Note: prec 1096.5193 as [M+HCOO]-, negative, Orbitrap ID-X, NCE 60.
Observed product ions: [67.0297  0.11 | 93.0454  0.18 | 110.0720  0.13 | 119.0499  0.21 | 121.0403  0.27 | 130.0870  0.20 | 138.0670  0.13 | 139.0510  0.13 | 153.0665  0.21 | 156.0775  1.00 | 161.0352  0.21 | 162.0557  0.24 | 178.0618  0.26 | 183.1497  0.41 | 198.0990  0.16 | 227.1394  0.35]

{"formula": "C52H69N13O11", "smiles": "CCC(C)C(NC(=O)C1CCCN1C(=O)C(Cc1cnc[nH]1)NC(=O)C(CCCCNC(=O)C(CCCN=C(N)N)NC(=O)OCc1ccccc1)NC(=O)C(Cc1ccc(O)cc1)NC(=O)c1cccnc1)C(=O)O"}
